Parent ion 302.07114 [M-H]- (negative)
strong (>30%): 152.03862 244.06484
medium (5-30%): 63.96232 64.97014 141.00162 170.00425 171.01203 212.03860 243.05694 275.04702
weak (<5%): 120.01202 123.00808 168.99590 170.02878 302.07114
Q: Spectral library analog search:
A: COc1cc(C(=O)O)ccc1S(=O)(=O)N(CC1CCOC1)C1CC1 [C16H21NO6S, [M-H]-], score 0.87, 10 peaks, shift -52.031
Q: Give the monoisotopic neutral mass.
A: 303.0777
Q: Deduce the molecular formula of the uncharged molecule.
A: C12H17NO6S
Q: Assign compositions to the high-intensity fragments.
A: 244.06484 C10H14NO4S-, 243.05694 C10H13NO4S-, 152.03862 C4H10NO3S-
Q: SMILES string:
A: COCCN(C)S(=O)(=O)c1ccc(C(=O)O)cc1OC
Q: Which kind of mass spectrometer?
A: Orbitrap ID-X
Q: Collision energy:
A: NCE 30
